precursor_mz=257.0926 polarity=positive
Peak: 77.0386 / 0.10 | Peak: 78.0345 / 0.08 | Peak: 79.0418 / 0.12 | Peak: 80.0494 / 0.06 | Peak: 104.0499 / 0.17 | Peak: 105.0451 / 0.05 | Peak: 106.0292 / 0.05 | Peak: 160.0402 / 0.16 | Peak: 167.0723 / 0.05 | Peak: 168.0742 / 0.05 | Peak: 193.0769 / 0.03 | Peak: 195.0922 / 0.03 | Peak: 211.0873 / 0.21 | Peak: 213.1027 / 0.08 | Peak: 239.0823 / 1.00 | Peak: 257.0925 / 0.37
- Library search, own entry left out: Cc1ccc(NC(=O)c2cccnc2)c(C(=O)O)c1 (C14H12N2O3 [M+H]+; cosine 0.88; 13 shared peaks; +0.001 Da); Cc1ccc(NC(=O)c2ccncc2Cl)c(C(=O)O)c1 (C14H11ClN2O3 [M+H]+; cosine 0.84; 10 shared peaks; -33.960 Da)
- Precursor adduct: [M+H]+
- Which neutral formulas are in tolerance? C14H12N2O3 (+2.1 ppm), C13H17ClO3 (-5.1 ppm), C8H14F2N2O5 (-6.9 ppm), C9H21ClN2S2 (+7.2 ppm); 26 CHNOPSFCl formulas within 10 ppm
- Elemental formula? C14H12N2O3
- In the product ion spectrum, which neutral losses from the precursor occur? H2O (water) to 239.0823, CH2O2 (formic acid (or H2O + CO)) to 211.0873
- Substructure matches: carboxylic acid; amide; benzene ring; pyridine
- Resolved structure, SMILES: c1(C(=O)Nc2c(C)cccc2C(=O)O)ccncc1
- Instrument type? Bruker timsTOF Pro 2
- Energy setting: 20/40/60 eV combined
- Collision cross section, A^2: 161.3
